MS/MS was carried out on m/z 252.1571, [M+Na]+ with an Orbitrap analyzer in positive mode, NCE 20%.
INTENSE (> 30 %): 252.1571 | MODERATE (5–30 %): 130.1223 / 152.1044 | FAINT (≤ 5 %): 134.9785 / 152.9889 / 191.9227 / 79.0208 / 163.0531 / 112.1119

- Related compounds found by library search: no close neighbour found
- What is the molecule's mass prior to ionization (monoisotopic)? 229.1678
- Formulas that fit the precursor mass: C12H23NO3 (+0.4 ppm)
- What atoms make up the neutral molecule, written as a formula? C12H23NO3
- Chemical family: Piperidines / Piperidinecarboxylic acids and derivatives
- Give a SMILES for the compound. CCC(C)OC(=O)N1CCCCC1CCO
- Give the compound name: Icaridin
